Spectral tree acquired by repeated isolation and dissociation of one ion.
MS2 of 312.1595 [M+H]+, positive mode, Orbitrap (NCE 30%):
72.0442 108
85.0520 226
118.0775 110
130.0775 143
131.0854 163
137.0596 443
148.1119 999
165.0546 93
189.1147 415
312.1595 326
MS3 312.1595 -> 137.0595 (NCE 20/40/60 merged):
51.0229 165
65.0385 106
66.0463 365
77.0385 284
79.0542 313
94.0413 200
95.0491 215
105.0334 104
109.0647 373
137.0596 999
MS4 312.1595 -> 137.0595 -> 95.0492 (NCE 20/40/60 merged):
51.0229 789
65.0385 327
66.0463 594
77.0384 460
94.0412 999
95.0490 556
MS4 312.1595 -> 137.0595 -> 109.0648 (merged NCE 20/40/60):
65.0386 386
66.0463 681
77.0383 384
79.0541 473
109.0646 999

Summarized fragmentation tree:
C19H22NO3+ -(C11H13NO)-> C8H9O2+ -(C2H2O)-> C6H7O+
C19H22NO3+ -(C11H13NO)-> C8H9O2+ -(CO)-> C7H9O+
Question: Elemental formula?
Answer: C19H21NO3
Question: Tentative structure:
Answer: COc1ccc(OCC(=O)N2CCC(c3ccccc3)C2)cc1
Question: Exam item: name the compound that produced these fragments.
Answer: 2-(4-methoxyphenoxy)-1-(3-phenylpyrrolidin-1-yl)ethanone
